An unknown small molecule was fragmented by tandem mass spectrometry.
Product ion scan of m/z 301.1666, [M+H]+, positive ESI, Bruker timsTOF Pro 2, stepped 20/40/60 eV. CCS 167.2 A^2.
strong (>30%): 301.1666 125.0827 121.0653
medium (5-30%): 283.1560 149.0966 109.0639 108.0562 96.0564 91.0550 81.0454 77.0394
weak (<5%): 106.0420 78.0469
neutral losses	H2O (water) to 283.1560
formula	C16H20N4O2
smiles	COc1ccc(CC(C)C(=O)NCc2nccc(N)n2)cc1
name	N-[(4-aminopyrimidin-2-yl)methyl]-3-(4-methoxyphenyl)-2-methylpropanamide
